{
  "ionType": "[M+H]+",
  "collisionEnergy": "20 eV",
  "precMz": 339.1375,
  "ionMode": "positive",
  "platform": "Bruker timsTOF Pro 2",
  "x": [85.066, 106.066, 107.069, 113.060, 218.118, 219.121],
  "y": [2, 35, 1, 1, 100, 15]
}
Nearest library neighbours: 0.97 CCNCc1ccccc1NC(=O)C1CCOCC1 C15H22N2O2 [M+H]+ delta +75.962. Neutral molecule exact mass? 338.1300. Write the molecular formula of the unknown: C16H22N2O4S. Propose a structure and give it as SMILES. C=CCNS(=O)(=O)Cc1ccc(NC(=O)C2CCOCC2)cc1.
